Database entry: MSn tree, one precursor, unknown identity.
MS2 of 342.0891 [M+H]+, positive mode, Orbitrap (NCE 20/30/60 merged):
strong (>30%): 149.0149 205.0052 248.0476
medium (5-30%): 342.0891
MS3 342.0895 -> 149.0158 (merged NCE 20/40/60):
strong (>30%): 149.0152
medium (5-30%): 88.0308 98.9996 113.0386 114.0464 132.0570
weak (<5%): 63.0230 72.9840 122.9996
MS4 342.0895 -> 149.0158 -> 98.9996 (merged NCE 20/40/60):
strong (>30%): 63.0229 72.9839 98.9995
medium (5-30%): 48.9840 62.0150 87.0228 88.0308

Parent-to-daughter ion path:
C19H17ClNO3+ -(C10H11NO3)-> C9H6Cl+ -(C4H2)-> C5H4Cl+
{"formula": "C19H16ClNO3", "smiles": "O=C(NCCOc1ccccc1)c1ccc(-c2ccc(Cl)cc2)o1"}
